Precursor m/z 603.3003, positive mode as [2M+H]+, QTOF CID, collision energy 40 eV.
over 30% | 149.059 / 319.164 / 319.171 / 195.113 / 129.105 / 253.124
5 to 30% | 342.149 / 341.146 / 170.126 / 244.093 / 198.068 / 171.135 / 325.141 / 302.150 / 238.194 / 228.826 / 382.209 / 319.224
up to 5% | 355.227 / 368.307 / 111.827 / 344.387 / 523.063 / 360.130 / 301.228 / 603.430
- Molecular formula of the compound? C13H23N3O3S
- Identify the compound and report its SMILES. CC1(CS(=O)(=O)N2CCCC(N3CCNC3=O)C2)CC1
